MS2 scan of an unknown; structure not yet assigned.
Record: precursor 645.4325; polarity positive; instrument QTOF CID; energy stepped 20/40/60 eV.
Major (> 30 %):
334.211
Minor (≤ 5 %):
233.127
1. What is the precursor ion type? [2M+Na]+
2. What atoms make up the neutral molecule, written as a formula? C16H29N3O3
3. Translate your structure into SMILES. CC1CN(C(=O)NCCNC(=O)CC2CCCCC2)CCO1
